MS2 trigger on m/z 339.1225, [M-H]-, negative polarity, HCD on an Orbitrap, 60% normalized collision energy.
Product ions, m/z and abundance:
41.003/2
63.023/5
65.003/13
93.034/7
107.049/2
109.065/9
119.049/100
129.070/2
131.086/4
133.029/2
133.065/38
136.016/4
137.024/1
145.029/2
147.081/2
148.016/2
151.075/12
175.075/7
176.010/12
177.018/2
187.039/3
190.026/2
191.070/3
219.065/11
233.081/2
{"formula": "C20H20O5", "class": "Flavonoids", "smiles": "CC(C)=CCc1c(O)cc(O)c2c1OC(c1ccc(O)cc1)CC2=O", "name": "8-Prenylnaringenin"}
